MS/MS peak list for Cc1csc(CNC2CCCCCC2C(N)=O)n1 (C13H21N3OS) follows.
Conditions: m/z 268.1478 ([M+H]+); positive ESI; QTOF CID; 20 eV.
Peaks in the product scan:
MAJOR (>30%): 112.0221 [C5H6NS+]; 123.0809 [C8H11O+]; 129.0485 [C5H9N2S+]; 152.1075 [C9H14NO+]; 169.1340 [C9H17N2O+]; 251.1218 [C13H19N2OS+]; 268.1484 [C13H22N3OS+]
MODERATE (5-30%): 95.0862 [C7H11+]; 100.0221 [C4H6NS+]; 140.1074 [C8H14NO+]
CCS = 162.5
